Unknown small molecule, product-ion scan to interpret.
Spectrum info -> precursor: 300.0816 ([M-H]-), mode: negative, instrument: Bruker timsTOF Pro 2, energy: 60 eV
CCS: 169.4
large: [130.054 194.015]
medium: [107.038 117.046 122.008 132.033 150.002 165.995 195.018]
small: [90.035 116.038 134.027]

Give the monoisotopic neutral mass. 301.0885. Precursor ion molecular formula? C15H14N3O2S-. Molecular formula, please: C15H15N3O2S. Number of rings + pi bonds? 10. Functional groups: aniline nitrogen, sulfonamide, benzene ring. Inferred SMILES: CN(CC1=Nc2ccccc2S(=O)(=O)N1)c1ccccc1.
